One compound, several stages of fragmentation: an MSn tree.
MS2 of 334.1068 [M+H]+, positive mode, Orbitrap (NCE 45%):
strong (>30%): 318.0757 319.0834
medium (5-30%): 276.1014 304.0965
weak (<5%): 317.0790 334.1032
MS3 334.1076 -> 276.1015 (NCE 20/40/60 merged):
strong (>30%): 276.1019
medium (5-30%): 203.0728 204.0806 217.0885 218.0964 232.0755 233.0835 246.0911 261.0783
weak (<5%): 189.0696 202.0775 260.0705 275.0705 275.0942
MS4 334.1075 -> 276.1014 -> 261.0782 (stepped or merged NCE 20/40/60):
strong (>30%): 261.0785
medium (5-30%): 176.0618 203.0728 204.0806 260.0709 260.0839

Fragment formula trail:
C20H16NO4+ -(C2H2O2)-> C18H14NO2+ -(CH3)-> C17H11NO2+
Formula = C20H15NO4
Smiles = CN1Cc2c(ccc3c2OCO3)-c2ccc3cc4c(cc3c21)OCO4
Name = Dihydrosanguinarine
Main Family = Papaveraceae
